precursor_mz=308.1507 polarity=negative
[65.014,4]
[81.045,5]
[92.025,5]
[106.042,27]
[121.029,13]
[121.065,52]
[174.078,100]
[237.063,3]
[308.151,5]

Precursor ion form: [M-H]-. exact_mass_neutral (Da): 309.1590. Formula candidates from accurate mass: C16H23NO5 (+1.1 ppm), C17H19N5O (-3.2 ppm), C11H24ClN5O3 (+3.9 ppm), C10H24N5O4P (+4.5 ppm); 11 CHNOPSFCl formulas within 5 ppm. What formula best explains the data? C17H19N5O. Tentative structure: COc1cccc(CCNc2cc(-n3ccnc3C)ncn2)c1. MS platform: Orbitrap ID-X. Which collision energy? NCE 45.
